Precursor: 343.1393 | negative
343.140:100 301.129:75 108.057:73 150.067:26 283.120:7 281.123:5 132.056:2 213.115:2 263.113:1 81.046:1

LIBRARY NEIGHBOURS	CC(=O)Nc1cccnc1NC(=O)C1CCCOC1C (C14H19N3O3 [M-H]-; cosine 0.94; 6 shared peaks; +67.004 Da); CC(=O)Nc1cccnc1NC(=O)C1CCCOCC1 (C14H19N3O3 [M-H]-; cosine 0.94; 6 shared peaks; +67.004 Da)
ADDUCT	[M-H]-
FORMULA	C15H19F3N4O2
FRAGMENTS	301.129 C13H16F3N4O-, 283.120 C15H15N4O2-, 150.067 C7H8N3O-, 108.057 C5H6N3-
SMILES	CC(=O)Nc1cccnc1NC(=O)C1CCN(CC(F)(F)F)CC1
INSTRUMENT	Bruker timsTOF Pro 2
COLLISION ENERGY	20/40/60 eV combined
CCS	180.1
